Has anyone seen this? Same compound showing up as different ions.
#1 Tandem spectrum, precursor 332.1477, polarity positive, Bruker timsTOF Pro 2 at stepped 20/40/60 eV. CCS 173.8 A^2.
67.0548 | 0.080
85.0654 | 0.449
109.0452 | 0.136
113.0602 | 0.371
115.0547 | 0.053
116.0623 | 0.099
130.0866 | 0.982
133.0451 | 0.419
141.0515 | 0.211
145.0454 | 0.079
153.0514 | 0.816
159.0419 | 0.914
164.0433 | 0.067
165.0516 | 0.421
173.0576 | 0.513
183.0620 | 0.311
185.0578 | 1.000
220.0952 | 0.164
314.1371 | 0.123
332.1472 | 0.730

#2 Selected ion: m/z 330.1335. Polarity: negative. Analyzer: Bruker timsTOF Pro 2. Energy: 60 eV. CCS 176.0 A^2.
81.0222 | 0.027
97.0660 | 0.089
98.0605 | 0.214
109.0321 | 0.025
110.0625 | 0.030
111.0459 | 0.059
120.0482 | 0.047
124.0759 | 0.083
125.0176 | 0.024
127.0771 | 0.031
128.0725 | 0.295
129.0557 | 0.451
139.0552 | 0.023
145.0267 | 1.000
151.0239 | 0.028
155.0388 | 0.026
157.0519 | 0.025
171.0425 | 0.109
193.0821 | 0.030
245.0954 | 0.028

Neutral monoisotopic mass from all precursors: 331.1404 from 332.1477 as [M+H]+; 331.1408 from 330.1335 as [M-H]-.
{"formula": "C16H20F3NO3", "fragments": "from the [M-H]- precursor, 171.0425 C9H6F3-; 145.0267 C7H4F3-; 128.0725 C6H10NO2-; 98.0605 C5H8NO-; 97.0660 C6H9O-", "smiles": "O=C(NC(CCO)c1cccc(C(F)(F)F)c1)C1CCOCC1"}
